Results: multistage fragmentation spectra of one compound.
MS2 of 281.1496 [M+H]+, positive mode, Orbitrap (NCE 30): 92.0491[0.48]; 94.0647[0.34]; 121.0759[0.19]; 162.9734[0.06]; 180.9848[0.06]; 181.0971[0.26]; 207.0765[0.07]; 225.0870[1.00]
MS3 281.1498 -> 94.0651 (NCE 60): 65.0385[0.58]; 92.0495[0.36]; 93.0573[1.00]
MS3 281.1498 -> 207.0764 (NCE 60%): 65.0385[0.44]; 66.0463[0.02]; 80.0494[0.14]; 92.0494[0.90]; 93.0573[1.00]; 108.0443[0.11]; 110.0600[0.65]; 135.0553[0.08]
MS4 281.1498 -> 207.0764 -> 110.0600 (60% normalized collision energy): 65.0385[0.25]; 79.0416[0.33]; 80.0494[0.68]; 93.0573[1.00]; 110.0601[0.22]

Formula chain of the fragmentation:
C14H21N2O4+ -(C8H13NO4)-> C6H8N+
C14H21N2O4+ -(C4H10O)-> C10H11N2O3+ -(C4H3NO2)-> C6H8NO+
FORMULA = C14H20N2O4
SMILES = CC(C)(C)OC(=O)N(CCC(=O)O)Cc1cccnc1
NAME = 3-{[(tert-butoxy)carbonyl][(pyridin-3-yl)methyl]amino}propanoic acid
